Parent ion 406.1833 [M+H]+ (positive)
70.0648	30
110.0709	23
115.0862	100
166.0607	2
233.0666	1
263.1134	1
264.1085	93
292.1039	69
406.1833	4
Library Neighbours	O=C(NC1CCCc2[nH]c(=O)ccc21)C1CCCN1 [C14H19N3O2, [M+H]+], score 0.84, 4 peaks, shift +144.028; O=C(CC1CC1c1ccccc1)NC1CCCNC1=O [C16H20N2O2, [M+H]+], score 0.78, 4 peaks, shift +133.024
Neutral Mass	405.1761
Candidate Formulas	C17H23N7O5 (-0.1 ppm), C16H27N3O9 (+3.2 ppm), C14H30ClF2N5O2S (-4.1 ppm); 51 CHNOPSFCl formulas within 5 ppm
Formula	C17H23N7O5
Groups	amide, imide, urea, pyrrolidine, imidazole
Smiles	CN1C(=O)CC(C(=O)NC(Cc2cnc[nH]2)C(=O)N2CCCC2C(N)=O)NC1=O
Name	Taltirelin
Instrument	Orbitrap ID-X
Collision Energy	NCE 30
